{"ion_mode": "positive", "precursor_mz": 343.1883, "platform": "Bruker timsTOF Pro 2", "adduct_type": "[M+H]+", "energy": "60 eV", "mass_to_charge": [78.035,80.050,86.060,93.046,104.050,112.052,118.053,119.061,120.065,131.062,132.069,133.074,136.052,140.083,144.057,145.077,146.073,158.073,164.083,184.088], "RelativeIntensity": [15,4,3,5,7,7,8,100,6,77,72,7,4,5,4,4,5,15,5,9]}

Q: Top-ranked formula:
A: C17H22N6O2
Q: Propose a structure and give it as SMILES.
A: CCn1c(C2CC(OC)CN2Cc2cccc3nccn23)n[nH]c1=O
